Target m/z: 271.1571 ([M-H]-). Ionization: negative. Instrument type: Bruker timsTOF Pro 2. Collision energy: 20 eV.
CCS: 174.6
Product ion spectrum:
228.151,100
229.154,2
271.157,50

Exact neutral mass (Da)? 272.1637
Predicted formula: C15H20N4O
Annotation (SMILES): Cc1ccc(-n2nc(C(C)(C)C)cc2NC(N)=O)cc1
Best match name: [3-tert-butyl-1-(4-methylphenyl)-1H-pyrazol-5-yl]urea
